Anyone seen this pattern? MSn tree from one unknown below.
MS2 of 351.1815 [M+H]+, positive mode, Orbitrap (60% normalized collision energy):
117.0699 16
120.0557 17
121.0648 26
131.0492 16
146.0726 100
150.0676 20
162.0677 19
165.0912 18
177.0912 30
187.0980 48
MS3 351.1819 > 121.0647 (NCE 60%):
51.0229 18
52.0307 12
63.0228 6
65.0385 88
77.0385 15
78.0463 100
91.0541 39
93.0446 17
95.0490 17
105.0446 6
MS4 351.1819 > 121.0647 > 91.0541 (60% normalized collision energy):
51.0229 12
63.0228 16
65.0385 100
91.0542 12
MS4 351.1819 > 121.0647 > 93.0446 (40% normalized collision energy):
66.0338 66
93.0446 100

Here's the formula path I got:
C20H23N4O2+ -(C12H14N4O)-> C8H9O+ -(CH2O)-> C7H7+
What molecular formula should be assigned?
C20H22N4O2
Enter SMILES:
COc1cc2c(cc1OC)CN(c1nccn3nc(C4CC4)cc13)CC2
